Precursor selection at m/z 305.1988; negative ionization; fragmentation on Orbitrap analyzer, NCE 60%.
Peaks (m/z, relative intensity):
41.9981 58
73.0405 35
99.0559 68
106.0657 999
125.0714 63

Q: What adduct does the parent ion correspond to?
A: [M-H]-
Q: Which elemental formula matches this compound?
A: C16H26N4O2
Q: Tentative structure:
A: CN(CCNC(=O)CNC(=O)C(N)C(C)C)c1ccccc1
